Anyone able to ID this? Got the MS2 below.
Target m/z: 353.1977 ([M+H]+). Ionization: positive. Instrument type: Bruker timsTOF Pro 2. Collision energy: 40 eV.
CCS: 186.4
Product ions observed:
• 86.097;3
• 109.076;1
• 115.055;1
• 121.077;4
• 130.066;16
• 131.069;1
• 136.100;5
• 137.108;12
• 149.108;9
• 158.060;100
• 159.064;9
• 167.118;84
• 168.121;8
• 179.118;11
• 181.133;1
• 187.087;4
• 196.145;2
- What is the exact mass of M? 352.1899
- Elemental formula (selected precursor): C20H25N4O2+
- Fragmentation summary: 187.087 C11H11N2O+, 179.118 C10H15N2O+, 167.118 C9H15N2O+, 158.060 C10H8NO+, 149.108 C9H13N2+, 137.108 C8H13N2+, 136.100 C8H12N2+, 130.066 C9H8N+
- What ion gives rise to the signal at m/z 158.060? C10H8NO+
- m/z 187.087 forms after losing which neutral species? C9H14N2O
- Anyone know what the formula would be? C20H24N4O2
- Calculate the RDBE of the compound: 11
- Please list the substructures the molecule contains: phenol, secondary amine, benzene ring, pyridine, imidazole
- SMILES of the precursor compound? CCn1ccnc1C1OCCC1CNCc1cc2ccccc2nc1O
